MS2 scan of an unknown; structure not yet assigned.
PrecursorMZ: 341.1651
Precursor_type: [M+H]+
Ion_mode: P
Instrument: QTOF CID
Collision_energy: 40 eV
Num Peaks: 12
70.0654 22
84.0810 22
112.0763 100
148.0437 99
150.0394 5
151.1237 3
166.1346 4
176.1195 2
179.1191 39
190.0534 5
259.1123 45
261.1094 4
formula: C15H24N4O3S
smiles: Cc1cnn(CC2CCCN2C(=O)C2CCCN2S(C)(=O)=O)c1
